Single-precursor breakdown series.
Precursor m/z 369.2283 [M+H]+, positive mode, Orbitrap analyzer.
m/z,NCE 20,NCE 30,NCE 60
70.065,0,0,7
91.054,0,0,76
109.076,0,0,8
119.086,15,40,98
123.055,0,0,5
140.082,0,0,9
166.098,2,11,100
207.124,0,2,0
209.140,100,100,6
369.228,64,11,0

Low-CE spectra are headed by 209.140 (C10H17N4O+); high-CE spectra are headed by 166.098 (C8H12N3O+).
Assign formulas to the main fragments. 209.140 C10H17N4O+, 166.098 C8H12N3O+, 119.086 C9H11+. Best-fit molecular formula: C21H28N4O2. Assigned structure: COc1cc(C)nc(N2CCN(C(=O)CC(C)(C)c3ccccc3)CC2)n1.
